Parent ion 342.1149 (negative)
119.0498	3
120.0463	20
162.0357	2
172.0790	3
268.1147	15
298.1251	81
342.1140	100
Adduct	[M-H]-
Candidate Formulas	C19H18FNO4 (+0.6 ppm), C20H14FN5 (-3.3 ppm), C16H18N5O2P (+6.9 ppm); 65 CHNOPSFCl formulas within 10 ppm
Formula	C19H18FNO4
Smiles	c1(C(=O)O)cccc(C(=O)NC2(c3cccc(F)c3)CCOCC2)c1
Instrument	Bruker timsTOF Pro 2
Collision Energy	stepped 20/40/60 eV
Ccs	187.1
